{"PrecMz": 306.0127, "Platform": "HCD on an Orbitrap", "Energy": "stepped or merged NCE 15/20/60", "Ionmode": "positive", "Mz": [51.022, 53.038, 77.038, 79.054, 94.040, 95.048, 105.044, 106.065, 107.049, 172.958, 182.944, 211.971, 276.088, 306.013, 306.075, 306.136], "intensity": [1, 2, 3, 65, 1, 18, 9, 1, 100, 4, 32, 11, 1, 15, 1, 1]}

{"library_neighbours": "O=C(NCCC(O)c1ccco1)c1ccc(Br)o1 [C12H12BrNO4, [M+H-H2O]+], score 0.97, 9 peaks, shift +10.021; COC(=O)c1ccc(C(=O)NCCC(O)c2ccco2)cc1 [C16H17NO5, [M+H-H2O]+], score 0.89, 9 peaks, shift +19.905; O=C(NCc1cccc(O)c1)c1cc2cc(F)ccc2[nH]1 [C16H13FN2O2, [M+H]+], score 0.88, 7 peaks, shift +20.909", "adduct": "[M+H-H2O]+", "formula": "C14H14BrNO3", "rdbe": "8", "smiles": "O=C(NCCC(O)c1ccoc1)c1cccc(Br)c1"}
